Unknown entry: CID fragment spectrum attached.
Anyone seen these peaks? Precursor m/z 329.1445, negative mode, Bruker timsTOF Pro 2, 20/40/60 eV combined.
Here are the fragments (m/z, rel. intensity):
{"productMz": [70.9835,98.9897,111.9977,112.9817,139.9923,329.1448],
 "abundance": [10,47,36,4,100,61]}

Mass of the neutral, [M-H]- basis: 329.1445 + 1.0073 = 330.1518 Da
Accurate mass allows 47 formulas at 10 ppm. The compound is C17H22N4OS (+1.0 ppm, 9 rings plus double bonds).
What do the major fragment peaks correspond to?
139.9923 C4H2N3OS-, loss of C13H19N
111.9977 C3H2N3S-, loss of C14H19NO
98.9897 C4H3OS-, loss of C13H18N4
70.9835 C2HNS-, loss of C15H20N3O
Substructures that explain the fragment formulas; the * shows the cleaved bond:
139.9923 *C(=O)CSc1nnc[nH]1
111.9977 *CSc1nnc[nH]1
Confirmed: CCC(c1ccccc1)C1CCCN1C(=O)CSc1nnc[nH]1 (C17H22N4OS).
